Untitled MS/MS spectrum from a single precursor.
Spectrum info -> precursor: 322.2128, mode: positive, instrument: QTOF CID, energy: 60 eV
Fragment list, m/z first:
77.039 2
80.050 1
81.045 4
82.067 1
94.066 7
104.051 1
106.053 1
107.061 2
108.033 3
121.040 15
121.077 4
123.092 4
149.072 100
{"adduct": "[M+H]+", "neutral_mass": "321.2052", "precursor_ion": "C17H28N3O3+", "formula": "C17H27N3O3", "smiles": "CCOC1CC(O)(CNC(=O)c2cnn3c2CCCC3)C1(C)C"}
